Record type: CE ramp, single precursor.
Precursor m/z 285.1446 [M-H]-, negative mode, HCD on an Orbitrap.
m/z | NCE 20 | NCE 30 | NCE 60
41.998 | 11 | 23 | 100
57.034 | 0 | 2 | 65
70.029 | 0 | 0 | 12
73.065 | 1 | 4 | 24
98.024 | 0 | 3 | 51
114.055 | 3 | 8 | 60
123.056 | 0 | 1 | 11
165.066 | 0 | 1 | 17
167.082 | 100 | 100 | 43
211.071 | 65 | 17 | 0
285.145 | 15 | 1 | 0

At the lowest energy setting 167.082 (C8H11N2O2-) is the base peak; at the highest, 41.998 (CNO-) is.
1. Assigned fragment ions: 211.071 C9H11N2O4-; 167.082 C8H11N2O2-; 165.066 C8H9N2O2-; 123.056 C6H7N2O-; 114.055 C5H8NO2-; 98.024 C4H4NO2-; 73.065 C4H9O-; 70.029 C3H4NO-
2. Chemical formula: C13H22N2O5
3. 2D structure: CC(NC(=O)OC(C)(C)C)C(=O)N1CCCC1C(=O)O
4. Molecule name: Boc-ala-pro-oh
